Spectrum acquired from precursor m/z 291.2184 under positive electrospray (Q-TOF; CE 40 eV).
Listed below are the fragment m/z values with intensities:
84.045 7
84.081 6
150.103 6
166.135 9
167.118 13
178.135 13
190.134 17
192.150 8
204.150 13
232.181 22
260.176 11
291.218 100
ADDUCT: [M+H]+
FORMULA: C16H26N4O
SMILES: CCCCc1nc(C)cc(N2CCCC(C(=O)NC)C2)n1
